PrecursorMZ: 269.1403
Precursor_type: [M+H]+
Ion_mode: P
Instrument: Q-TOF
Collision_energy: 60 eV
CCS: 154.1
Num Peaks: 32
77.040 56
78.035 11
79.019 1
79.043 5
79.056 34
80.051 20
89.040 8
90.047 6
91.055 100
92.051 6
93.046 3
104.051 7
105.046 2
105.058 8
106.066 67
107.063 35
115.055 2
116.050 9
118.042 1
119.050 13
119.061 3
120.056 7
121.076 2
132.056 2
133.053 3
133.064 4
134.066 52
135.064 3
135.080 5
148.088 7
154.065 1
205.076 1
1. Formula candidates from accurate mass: C7H18ClFN8 (+1.2 ppm), C15H16N4O (+2.3 ppm), C7H20N6O3S (+4.7 ppm), C12H22F2O2S (+8.1 ppm), C11H22ClFN2O2 (-8.8 ppm); 17 CHNOPSFCl formulas within 10 ppm
2. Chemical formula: C15H16N4O
3. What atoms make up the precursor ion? C15H17N4O+
4. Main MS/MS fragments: 119.050 C8H7O+; 116.050 C8H6N+; 107.063 C6H7N2+; 106.066 C7H8N+; 91.055 C7H7+; 79.056 C6H7+; 78.035 C5H4N+; 77.040 C6H5+
5. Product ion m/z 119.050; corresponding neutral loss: C7H10N4
6. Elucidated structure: c1ccc(C(N)=O)cc1CN1CCc2cncnc2C1
7. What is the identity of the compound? 3-({5H,6H,7H,8H-pyrido[3,4-d]pyrimidin-7-yl}methyl)benzamide
